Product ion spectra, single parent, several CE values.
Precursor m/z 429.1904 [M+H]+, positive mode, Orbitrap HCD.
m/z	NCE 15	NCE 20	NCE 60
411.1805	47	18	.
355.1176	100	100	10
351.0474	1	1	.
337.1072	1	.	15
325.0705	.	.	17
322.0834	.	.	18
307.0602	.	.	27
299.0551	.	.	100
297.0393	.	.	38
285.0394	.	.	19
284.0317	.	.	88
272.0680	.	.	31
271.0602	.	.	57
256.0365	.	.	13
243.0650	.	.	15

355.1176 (C20H19O6+) rules the low-energy spectrum, and 299.0551 (C16H11O6+) rules the high-energy one.
{"fragments": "411.1805 C24H27O6+; 355.1176 C20H19O6+; 337.1072 C20H17O5+; 325.0705 C18H13O6+; 322.0834 C19H14O5+; 307.0602 C18H11O5+; 299.0551 C16H11O6+; 297.0393 C16H9O6+", "formula": "C24H28O7", "np_class": "Shikimates and Phenylpropanoids; Xanthones", "name": "Garcinone d", "smiles": "CC(C)(O)CCc1c(OC)c(O)cc2oc3cc(O)c(CC=C(C)C)c(O)c3c(=O)c12", "reported_from": "Garcinia mangostana, Garcinia morella, Garcinia dulcis, Cratoxylum cochinchinense"}
